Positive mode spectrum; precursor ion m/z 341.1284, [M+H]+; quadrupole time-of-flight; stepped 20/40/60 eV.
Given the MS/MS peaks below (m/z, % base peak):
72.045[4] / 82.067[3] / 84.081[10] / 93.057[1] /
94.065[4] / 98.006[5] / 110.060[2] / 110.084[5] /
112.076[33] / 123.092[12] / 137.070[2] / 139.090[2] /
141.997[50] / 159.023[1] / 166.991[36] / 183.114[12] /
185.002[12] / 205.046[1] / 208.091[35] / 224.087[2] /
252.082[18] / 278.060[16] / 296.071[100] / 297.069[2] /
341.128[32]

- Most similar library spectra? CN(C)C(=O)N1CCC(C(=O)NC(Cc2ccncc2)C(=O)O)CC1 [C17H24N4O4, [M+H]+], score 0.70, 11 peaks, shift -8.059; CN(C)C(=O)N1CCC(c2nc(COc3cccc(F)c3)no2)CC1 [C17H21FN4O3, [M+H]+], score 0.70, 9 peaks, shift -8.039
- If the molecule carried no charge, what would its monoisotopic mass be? 340.1205
- What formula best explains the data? C14H20N4O4S
- Main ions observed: 296.071 C12H14N3O4S+, 208.091 C10H14N3S+, 166.991 C6H3N2O2S+, 141.997 C5H4NO2S+, 112.076 C6H10NO+
- Can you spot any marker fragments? 84.081 = tetrahydropyridinium (piperidine type)
- Substructure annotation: carboxylic acid, amide, urea, piperidine, thiazole
- SMILES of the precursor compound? CN(C)C(=O)N1CCC(C(=O)NCc2nc(C(=O)O)cs2)CC1
- Compound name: 2-({[1-(dimethylcarbamoyl)piperidin-4-yl]formamido}methyl)-1,3-thiazole-4-carboxylic acid
